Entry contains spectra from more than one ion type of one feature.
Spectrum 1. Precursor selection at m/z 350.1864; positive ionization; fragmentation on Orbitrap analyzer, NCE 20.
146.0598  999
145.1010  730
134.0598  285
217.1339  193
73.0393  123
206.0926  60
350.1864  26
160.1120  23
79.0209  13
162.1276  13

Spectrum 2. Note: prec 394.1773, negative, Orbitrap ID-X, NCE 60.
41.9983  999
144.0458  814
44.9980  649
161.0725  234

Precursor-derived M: 349.1791 from 350.1864 as [M+H]+, 349.1791 from 394.1773 as [M+HCOO]-.
formula	C21H23N3O2
fragments	from the [M+HCOO]- precursor, 161.0725 C9H9N2O-, 144.0458 C9H6NO-, 41.9983 CNO-
smiles	O=C1Cc2cc(CNC(=O)NC3CCCCc4ccccc43)ccc2N1
name	3-[(2-oxo-2,3-dihydro-1H-indol-5-yl)methyl]-1-{6,7,8,9-tetrahydro-5H-benzo[7]annulen-5-yl}urea
